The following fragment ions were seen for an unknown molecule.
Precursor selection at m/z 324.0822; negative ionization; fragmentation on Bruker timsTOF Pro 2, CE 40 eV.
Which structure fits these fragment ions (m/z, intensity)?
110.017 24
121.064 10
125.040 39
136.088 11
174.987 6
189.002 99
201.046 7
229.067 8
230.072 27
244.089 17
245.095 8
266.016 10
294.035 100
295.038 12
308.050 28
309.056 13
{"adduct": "[M-H]-", "formula": "C14H16FN3O3S", "smiles": "COc1cc(S(=O)(=O)Nc2ccc(N(C)C)nc2)ccc1F"}
